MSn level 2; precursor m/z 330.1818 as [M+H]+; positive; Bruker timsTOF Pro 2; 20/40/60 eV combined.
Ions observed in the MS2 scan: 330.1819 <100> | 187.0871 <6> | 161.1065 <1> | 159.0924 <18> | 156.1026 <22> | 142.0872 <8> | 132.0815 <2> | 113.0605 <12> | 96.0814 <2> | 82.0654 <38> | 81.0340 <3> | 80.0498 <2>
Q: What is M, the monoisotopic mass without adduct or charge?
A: 329.1739
Q: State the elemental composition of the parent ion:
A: C18H24N3O3+
Q: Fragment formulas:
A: 159.0924 C10H11N2+, 156.1026 C8H14NO2+, 142.0872 C7H12NO2+, 113.0605 C6H9O2+, 82.0654 C5H8N+
Q: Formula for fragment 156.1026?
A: C8H14NO2+
Q: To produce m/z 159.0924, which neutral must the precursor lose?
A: C8H13NO3
Q: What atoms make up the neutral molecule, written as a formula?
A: C18H23N3O3
Q: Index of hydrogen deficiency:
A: 9
Q: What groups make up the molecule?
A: ester; amide; methoxy; benzene ring; piperidine; imidazole
Q: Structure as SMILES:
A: COC(=O)C1CCN(C(=O)Cn2cnc3cc(C)c(C)cc32)CC1
